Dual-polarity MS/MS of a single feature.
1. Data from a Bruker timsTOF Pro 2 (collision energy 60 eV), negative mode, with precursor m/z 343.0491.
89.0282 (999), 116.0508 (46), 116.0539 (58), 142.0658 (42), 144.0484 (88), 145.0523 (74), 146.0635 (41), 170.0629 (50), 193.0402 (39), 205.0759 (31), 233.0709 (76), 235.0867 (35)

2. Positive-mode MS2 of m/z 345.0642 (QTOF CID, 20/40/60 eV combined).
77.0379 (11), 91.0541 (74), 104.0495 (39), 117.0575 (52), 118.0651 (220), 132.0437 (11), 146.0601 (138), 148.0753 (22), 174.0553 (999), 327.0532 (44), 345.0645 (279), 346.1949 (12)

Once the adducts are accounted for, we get 344.0564 from 343.0491 as [M-H]-, 344.0569 from 345.0642 as [M+H]+.
{"formula": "C17H13ClN2O4", "fragments": "from the [M-H]- precursor, 235.0867 C15H11N2O-, 233.0709 C15H9N2O-, 116.0508 C8H6N-, 89.0282 C6H3N-", "smiles": "O=C1CCc2cc(C(=O)Nc3cc(Cl)cc(C(=O)O)c3)ccc2N1"}
